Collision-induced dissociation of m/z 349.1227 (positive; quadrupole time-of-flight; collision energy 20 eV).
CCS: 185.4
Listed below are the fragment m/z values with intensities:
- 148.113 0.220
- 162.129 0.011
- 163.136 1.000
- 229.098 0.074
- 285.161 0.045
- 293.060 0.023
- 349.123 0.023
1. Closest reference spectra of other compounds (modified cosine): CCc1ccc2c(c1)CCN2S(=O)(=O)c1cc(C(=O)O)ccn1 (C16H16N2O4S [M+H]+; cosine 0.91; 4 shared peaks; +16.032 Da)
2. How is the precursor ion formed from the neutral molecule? [M+H]+
3. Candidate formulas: C25H16O2 (+1.1 ppm), C17H20N2O4S (+3.0 ppm), C11H25FN2O5S2 (-10.0 ppm); 95 CHNOPSFCl formulas within 10 ppm
4. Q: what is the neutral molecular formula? C17H20N2O4S
5. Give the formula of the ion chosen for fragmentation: C17H21N2O4S+
6. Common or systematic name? 2-[(4-tert-butylphenyl)(methyl)sulfamoyl]pyridine-4-carboxylic acid
7. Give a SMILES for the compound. C(C)(C)(C)c1ccc(N(C)S(=O)(=O)c2cc(C(=O)O)ccn2)cc1
